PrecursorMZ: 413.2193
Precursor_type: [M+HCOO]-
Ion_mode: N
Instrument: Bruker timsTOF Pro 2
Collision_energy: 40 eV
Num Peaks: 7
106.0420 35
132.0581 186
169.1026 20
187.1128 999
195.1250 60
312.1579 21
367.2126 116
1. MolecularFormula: C21H28N4O2
2. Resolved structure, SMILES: O=C(NCc1nnc(C(C)C)n1C)C1CC12CC(C)(C)Oc1ccccc12
